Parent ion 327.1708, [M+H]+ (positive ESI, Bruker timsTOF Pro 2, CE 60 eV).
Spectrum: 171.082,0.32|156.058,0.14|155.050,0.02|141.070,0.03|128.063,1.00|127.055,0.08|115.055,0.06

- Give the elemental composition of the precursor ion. C19H23N2O3+
- State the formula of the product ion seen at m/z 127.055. C10H7+
- Formula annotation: C19H22N2O3
- Suggested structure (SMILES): COc1cc(CNC(=O)C2CC(C)CC(=O)N2)cc2ccccc12
- Compound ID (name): (2S,4S)-N-[(4-methoxynaphthalen-2-yl)methyl]-4-methyl-6-oxopiperidine-2-carboxamide
